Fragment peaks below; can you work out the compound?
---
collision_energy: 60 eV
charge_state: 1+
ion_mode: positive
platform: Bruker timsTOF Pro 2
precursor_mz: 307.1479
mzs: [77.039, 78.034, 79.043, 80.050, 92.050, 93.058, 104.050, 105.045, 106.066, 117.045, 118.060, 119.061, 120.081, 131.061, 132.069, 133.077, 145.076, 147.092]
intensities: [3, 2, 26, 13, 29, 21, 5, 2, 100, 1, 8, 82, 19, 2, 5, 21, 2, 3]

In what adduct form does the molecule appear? [M+H]+. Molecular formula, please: C16H22N2O2S. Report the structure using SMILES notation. c1cc(CN(C2CC2)S(=O)(=O)CC2CC3(CC3)C2)ccn1. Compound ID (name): N-cyclopropyl-N-[(pyridin-4-yl)methyl]-1-{spiro[2.3]hexan-5-yl}methanesulfonamide.
